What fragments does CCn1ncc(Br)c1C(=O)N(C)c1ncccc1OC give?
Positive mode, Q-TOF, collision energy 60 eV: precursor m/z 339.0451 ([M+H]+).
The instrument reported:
peak_mz = [172.935,78.035,185.967,79.042,116.934,117.929,66.011,150.043,124.064,200.967,158.956];
rel = [100,40,19,18,12,6,6,5,4,3,2];
annotation = ["C4H2BrN2O+","C5H4N+","C5H5BrN3+","C5H5N+","","","","C7H6N2O2+","C6H8N2O+","C6H6BrN2O+","C4H4BrN2+"]
